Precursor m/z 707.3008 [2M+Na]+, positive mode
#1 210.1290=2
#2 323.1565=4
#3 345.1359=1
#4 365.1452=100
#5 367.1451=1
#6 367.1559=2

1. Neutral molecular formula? C17H21F3N2O2
2. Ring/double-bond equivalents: 7
3. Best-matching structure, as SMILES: C1(C(=O)N2CCCC(Oc3ncccc3F)C2)CCCC(F)(F)C1
4. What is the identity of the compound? 2-{[1-(3,3-difluorocyclohexanecarbonyl)piperidin-3-yl]oxy}-3-fluoropyridine
5. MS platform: Bruker timsTOF Pro 2
6. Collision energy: 20/40/60 eV combined
7. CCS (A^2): 250.1
